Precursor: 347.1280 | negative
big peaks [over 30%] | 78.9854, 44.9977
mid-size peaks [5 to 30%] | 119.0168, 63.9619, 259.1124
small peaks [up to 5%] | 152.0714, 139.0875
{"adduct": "[M+HCOO]-", "neutral_mass": "302.1300", "formula": "C13H22N2O4S", "smiles": "O=C(NCC1(S(C)(=O)=O)CC1)C1CCCCN1C(C)=O", "instrument": "Orbitrap ID-X", "collision_energy": "NCE 60%"}
